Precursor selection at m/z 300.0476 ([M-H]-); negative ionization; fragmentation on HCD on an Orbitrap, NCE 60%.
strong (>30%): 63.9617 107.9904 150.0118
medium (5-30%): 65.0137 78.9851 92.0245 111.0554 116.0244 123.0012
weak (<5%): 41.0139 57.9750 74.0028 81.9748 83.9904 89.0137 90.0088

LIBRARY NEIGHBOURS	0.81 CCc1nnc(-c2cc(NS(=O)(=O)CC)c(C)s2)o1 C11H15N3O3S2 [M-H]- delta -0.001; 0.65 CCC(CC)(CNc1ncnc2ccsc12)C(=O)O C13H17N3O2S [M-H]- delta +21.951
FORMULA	C11H15N3O3S2
FRAGMENTS	150.0118 C6H4N3S-; 111.0554 C5H7N2O-; 107.9904 C5H2NS-; 78.9851 CH3O2S-; 63.9617 O2S-
RDBE	6
NAME	N-{2-METHYL-5-[5-(PROPAN-2-YL)-1,3,4-OXADIAZOL-2-YL]THIOPHEN-3-YL}METHANESULFONAMIDE
SMILES	Cc1sc(-c2nnc(C(C)C)o2)cc1NS(C)(=O)=O
